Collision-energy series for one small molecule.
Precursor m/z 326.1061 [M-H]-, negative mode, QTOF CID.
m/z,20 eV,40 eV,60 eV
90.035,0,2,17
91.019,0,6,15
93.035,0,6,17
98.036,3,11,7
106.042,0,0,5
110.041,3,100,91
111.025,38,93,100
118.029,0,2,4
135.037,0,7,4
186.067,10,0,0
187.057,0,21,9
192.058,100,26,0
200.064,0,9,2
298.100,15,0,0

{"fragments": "187.057 C12H8FO-; 111.025 C6H4FO-; 93.035 C6H5O-; 91.019 C6H3O-; 90.035 C6H4N-", "formula": "C16H14FN5O2", "name": "N-{[2-(2-fluorophenoxy)phenyl]methyl}-2-(1H-1,2,3,4-tetrazol-1-yl)acetamide", "smiles": "O=C(Cn1cnnn1)NCc1ccccc1Oc1ccccc1F"}
